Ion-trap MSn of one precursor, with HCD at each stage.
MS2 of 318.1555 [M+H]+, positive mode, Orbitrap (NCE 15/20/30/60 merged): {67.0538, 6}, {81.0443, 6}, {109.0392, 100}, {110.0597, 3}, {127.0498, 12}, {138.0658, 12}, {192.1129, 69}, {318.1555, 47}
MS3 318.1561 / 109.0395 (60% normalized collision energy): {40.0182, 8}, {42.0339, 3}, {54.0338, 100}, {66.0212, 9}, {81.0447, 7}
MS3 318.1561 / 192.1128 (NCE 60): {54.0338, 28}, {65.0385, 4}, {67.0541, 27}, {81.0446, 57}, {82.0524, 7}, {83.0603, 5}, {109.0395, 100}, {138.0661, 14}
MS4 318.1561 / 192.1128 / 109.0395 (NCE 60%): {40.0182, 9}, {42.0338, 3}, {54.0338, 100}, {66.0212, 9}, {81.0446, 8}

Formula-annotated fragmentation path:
C15H20N5O3+, minus C10H15N3O2 gives C5H5N2O+
C15H20N5O3+, minus C5H6N2O2 gives C10H14N3O+, minus C5H9N gives C5H5N2O+
formula: C15H19N5O3
smiles: c1nc(OC2CCN(C(=O)c3cncn3C)CC2)ncc1OC
